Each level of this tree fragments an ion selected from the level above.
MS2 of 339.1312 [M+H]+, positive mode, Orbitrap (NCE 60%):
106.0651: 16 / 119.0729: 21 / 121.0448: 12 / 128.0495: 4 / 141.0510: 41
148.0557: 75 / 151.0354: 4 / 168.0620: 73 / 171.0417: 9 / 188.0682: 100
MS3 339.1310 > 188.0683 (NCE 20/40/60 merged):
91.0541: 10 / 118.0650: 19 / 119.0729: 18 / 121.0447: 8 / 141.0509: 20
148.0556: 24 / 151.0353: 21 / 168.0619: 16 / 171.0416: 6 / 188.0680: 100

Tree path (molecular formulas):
C17H18F3N2O2+ -(C8H9NO2)-> C9H9F3N+
formula	C17H17F3N2O2
smiles	Cc1ccc(NC(=O)NCC(O)c2ccc(C(F)(F)F)cc2)cc1
